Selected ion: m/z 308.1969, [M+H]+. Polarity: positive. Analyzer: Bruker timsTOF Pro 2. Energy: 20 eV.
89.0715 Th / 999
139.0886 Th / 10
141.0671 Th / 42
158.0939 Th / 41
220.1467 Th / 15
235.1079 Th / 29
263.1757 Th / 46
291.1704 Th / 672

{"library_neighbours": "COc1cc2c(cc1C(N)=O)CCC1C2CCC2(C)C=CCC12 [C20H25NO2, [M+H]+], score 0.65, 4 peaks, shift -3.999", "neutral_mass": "307.1896", "formula": "C16H25N3O3", "fragments": "291.1704 C16H23N2O3+, 263.1757 C15H23N2O2+, 158.0939 C6H12N3O2+, 141.0671 C6H9N2O2+, 89.0715 C3H9N2O+", "smiles": "CN(CC(N)=O)C(=O)NCCOc1ccccc1C(C)(C)C", "name": "2-({[2-(2-tert-butylphenoxy)ethyl]carbamoyl}(methyl)amino)acetamide"}
